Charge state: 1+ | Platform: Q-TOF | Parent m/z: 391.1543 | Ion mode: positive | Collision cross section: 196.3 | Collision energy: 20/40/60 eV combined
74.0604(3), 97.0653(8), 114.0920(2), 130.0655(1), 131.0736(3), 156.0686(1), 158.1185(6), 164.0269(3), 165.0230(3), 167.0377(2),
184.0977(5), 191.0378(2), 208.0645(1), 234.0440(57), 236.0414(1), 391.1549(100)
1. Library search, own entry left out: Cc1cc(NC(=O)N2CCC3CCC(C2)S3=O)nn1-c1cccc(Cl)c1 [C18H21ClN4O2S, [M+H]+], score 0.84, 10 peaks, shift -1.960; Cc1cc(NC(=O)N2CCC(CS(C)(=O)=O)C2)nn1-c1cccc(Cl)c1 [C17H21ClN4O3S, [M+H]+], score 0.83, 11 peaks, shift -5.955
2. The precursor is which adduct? [M+H]+
3. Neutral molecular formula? C19H23ClN4O3
4. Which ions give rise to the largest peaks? 234.0440 C11H9ClN3O+, 184.0977 C9H14NO3+, 158.1185 C8H16NO2+, 97.0653 C6H9O+
5. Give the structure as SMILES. Cc1cc(NC(=O)N2CCOC3(CCCOC3)C2)nn1-c1cccc(Cl)c1
6. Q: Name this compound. N-[1-(3-chlorophenyl)-5-methyl-1H-pyrazol-3-yl]-1,8-dioxa-4-azaspiro[5.5]undecane-4-carboxamide
